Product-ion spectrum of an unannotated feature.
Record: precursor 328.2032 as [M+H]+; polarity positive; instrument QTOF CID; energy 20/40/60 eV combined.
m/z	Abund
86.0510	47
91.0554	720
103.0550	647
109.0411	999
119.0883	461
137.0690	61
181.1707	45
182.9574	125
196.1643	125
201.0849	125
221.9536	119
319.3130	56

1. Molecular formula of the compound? C19H25N3O2
2. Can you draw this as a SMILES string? Cc1cccc2c1OCCC2NC(=O)c1cc(C)n(C(C)(C)C)n1
